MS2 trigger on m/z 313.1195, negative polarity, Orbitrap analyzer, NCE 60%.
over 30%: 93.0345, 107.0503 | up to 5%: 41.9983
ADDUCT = [M-H]-
FORMULA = C17H18N2O4
PRECURSOR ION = C17H17N2O4-
GROUPS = amide; benzene ring
SMILES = C(Oc1ccccc1)C(=O)NNC(=O)COc1ccc(C)cc1
